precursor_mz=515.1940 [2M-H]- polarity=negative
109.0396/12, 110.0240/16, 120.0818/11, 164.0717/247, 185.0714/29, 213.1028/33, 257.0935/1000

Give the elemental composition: C14H14N2O3
Structure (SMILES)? O=C(O)CCc1ccc(NC(=O)c2ccc[nH]2)cc1
Instrument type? Bruker timsTOF Pro 2
CE: stepped 20/40/60 eV
CCS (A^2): 218.7
